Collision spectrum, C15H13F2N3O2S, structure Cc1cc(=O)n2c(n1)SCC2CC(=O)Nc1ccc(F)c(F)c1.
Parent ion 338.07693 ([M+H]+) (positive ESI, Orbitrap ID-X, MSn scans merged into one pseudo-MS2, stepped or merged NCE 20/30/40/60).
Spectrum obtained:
big peaks, > 30 % at m/z 122.05988 181.04303 196.05690 209.03812.
mid-size peaks, 5–30 % at m/z 54.03378 63.02292 67.01774 84.04426 94.06502 121.04470 140.03051 141.02580 141.05091 143.02729 148.05714 153.03831 168.06184 338.07709.
small peaks, ≤ 5 % at m/z 126.00061 127.03525.
